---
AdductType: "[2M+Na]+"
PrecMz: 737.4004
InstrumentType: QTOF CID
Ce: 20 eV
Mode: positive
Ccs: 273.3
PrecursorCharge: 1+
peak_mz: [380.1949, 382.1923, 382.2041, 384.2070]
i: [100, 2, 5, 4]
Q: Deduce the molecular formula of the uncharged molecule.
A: C20H27N3O3
Q: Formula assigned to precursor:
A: C40H54N6NaO6+
Q: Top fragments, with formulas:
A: 380.1949 C20H27N3NaO3+
